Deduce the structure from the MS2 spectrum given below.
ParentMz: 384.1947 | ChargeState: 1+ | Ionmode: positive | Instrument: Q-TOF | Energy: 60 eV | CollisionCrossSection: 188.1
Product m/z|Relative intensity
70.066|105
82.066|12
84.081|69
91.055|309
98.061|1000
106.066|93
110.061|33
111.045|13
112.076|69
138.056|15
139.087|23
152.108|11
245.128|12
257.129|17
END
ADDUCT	[M+H]+
NEUTRAL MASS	383.1845
PRECURSOR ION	C21H26N3O4+
FRAGMENTS	98.061 C5H8NO+, 91.055 C7H7+, 70.066 C4H8N+
DIAGNOSTIC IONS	91.055 = benzyl/tropylium, 84.081 = tetrahydropyridinium (piperidine type), 70.066 = pyrrolinium (proline/pyrrolidine immonium)
FORMULA	C21H25N3O4
RDBE	11
GROUPS	amide, imide, benzene ring, piperidine, pyrrolidine
SMILES	C1CN(C(C)=O)CC1C(=O)N1CCCC2C(=O)N(Cc3ccccc3)C(=O)C21
